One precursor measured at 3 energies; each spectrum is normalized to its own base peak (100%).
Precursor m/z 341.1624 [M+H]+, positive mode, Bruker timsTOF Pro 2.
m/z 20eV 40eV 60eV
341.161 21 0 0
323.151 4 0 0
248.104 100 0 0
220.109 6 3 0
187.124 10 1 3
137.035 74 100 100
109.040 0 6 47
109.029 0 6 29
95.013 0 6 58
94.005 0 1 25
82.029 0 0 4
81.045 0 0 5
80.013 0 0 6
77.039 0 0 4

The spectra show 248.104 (C12H14N3O3+) as the strongest signal at low energy, with 137.035 (C6H5N2O2+) taking its place at high energy.
fragments: 248.104 C12H14N3O3+; 137.035 C6H5N2O2+; 109.040 C5H5N2O+
formula: C18H20N4O3
smiles: C1(C(=O)Nc2ccccc2)CCCN(C(=O)c2ccc(=O)n(C)n2)C1
name: 1-(1-methyl-6-oxo-1,6-dihydropyridazine-3-carbonyl)-N-phenylpiperidine-3-carboxamide
